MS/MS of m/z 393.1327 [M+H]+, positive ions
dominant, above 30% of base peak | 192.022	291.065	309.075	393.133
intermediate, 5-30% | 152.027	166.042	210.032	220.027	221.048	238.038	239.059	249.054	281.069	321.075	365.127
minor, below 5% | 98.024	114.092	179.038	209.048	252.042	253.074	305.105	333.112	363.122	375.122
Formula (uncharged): C18H21ClN4O4. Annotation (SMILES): Cc1c(C(=O)N(CCC(=O)O)C2CCOCC2)nnn1-c1ccccc1Cl. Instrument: Bruker timsTOF Pro 2. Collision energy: 20 eV. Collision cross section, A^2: 191.9.
